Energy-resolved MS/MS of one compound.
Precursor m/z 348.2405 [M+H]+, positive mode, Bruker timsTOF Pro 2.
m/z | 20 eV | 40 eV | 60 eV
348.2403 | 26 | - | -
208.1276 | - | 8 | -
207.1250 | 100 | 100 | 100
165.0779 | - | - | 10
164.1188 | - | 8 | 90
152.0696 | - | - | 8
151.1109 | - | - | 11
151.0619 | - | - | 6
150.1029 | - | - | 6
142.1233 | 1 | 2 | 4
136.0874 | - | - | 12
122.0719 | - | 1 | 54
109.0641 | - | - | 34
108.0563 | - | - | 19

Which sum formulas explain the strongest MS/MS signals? 207.1250 C10H15N4O+, 165.0779 C7H9N4O+, 164.1188 C9H14N3+, 136.0874 C7H10N3+, 122.0719 C6H8N3+, 109.0641 C7H9O+, 108.0563 C5H6N3+. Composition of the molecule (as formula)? C18H29N5O2. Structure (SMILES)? C1CN(C(=O)NCCc2nnc3n2CCCCC3)CC12CCCOC2.
